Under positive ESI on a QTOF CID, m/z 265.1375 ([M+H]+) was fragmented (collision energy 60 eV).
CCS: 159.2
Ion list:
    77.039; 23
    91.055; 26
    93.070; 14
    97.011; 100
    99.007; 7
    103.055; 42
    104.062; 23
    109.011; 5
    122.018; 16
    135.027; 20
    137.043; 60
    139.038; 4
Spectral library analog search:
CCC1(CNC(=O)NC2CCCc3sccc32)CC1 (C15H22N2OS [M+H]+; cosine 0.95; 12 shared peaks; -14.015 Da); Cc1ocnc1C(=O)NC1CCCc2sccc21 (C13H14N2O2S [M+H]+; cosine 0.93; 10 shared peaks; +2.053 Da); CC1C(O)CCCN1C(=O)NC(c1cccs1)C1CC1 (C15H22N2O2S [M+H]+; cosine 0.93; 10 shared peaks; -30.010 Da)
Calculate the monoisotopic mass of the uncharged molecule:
264.1296
What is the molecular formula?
C14H20N2OS
Which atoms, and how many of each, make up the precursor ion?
C14H21N2OS+
Substance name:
3-(1-methylcyclobutyl)-1-(4,5,6,7-tetrahydro-1-benzothiophen-4-yl)urea
Inferred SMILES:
CC1(NC(=O)NC2CCCc3sccc32)CCC1
